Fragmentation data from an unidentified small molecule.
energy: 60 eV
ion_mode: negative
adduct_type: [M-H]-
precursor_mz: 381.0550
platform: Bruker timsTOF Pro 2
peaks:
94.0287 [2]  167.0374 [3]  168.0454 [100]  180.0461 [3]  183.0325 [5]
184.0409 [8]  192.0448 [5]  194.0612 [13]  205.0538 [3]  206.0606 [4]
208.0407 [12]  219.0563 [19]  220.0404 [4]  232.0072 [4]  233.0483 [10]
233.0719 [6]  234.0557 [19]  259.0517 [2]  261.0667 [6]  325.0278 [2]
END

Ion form [M-H]-; neutral M computed as 381.0550 + 1.0073 = 382.0623.
Candidate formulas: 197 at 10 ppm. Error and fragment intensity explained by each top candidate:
C19H14N2O5S -0.2 ppm, 100%
C15H10F4N6S -0.3 ppm, 100%
C21H11N4O2P +0.8 ppm, 100%
C17H8F2N6O3 -0.8 ppm, 100%
Fragments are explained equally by C19H14N2O5S and C15H10F4N6S; identified formula C19H14N2O5S (-0.2 ppm, RDBE 14).
Annotated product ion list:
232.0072 C11H6NO3S-, loss of C8H7NO2
168.0454 C11H6NO-, loss of C8H7NO4S
Solution: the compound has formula C19H14N2O5S and SMILES O=C1Nc2ccc(S(=O)(=O)Nc3ccc4c(c3)OCCO4)c3cccc1c23.
